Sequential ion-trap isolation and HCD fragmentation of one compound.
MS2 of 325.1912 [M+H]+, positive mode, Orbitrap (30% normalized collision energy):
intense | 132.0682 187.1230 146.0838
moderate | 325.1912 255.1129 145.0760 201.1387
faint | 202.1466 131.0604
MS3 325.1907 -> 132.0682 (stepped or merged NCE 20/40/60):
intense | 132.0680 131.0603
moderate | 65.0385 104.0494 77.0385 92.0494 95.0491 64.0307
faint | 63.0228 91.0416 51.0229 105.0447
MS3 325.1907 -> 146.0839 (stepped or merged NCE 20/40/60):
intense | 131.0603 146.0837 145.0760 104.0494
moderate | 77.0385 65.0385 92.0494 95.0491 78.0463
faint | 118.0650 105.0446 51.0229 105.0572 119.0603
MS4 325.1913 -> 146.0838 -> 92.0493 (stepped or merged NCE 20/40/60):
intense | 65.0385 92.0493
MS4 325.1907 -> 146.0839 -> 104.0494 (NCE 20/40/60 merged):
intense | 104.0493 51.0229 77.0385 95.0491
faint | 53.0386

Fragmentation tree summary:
C20H25N2O2+ -(C12H17O2)-> C8H8N2+
C20H25N2O2+ -(C11H15O2)-> C9H10N2+ -(C2H4N)-> C7H6N+
- Which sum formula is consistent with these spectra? C20H24N2O2
- SMILES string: O(C)c1ccc(OCc2nc3ccccc3n2CC(C)CC)cc1
- Any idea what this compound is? 2-[(4-methoxyphenoxy)methyl]-1-(2-methylbutyl)-1H-benzimidazole
